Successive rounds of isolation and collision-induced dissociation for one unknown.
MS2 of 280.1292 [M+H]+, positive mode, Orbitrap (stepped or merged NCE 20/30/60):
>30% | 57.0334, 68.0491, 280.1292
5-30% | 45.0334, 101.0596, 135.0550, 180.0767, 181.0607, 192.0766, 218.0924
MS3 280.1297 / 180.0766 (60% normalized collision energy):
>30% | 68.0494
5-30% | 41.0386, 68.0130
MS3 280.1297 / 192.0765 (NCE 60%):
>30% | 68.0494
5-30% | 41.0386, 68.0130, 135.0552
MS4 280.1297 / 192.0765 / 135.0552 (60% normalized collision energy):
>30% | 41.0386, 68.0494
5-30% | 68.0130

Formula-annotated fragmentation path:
C13H18N3O4+, minus C5H8O2 gives C8H10N3O2+
C13H18N3O4+, minus C4H8O2 gives C9H10N3O2+, minus C2H3NO gives C7H7N2O+
1. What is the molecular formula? C13H17N3O4
2. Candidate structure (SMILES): O=C(NCC1COCCO1)c1cc(=O)[nH]c(C2CC2)n1
